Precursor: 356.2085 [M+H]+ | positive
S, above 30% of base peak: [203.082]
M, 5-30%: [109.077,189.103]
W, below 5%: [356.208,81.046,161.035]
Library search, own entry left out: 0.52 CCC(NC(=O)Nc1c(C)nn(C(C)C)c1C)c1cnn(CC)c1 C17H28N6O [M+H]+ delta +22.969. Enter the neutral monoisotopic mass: 355.2008. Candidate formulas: C19H25N5O2 (+1.1 ppm), C11H29N7O4S (+3.0 ppm), C16H26F5N3 (-9.8 ppm); 33 CHNOPSFCl formulas within 10 ppm. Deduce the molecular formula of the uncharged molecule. C19H25N5O2. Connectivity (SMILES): CCN(Cc1cnn(CC)c1)C(=O)c1ccc2[nH]c(=O)n(C(C)C)c2c1. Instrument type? Bruker timsTOF Pro 2. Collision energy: 20 eV. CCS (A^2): 192.7.
